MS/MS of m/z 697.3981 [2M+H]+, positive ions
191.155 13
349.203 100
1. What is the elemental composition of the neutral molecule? C21H24N4O
2. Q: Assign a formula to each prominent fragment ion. 349.203 C21H25N4O+; 191.155 C12H19N2+
3. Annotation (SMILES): CCC1CN(c2ccccc2)CCN1C(=O)Cc1c[nH]c2ncccc12
4. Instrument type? Bruker timsTOF Pro 2
5. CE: 40 eV
6. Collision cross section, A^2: 273.7
